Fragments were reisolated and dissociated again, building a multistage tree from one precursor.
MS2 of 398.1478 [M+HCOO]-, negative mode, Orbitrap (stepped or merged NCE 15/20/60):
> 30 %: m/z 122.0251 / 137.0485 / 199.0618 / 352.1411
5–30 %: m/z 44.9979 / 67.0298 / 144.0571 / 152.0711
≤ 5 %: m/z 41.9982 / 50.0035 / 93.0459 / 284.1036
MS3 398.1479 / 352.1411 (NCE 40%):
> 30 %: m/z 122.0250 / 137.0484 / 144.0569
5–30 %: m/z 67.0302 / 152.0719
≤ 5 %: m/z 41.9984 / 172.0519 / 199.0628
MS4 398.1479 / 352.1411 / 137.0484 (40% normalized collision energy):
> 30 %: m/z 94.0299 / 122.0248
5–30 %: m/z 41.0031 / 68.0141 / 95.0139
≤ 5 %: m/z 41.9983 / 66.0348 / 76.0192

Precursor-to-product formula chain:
C19H20N5O5-, minus CH2O2 gives C18H18N5O3-, minus C11H11N4O gives C7H7NO2-
1. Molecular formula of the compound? C18H19N5O3
2. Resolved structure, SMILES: COc1ccc(OC)c(NC(=O)NCc2cccnc2-n2ccnc2)c1
